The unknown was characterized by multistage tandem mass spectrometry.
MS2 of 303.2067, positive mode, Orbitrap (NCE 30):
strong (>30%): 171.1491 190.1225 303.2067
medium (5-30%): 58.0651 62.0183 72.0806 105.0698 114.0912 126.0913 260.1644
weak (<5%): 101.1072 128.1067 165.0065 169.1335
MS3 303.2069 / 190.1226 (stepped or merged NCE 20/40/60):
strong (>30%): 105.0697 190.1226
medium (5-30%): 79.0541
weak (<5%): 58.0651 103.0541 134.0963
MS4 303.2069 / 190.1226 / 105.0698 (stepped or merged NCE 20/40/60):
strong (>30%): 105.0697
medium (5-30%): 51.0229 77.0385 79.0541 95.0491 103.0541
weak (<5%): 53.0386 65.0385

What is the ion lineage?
C18H27N2O2+, minus C6H11NO gives C12H16NO+, minus C4H7NO gives C8H9+
Adduct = [M+H]+
Formula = C18H26N2O2
Smiles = Cc1cccc(CC(=O)N2CCCN(C3CCOC3)CC2)c1
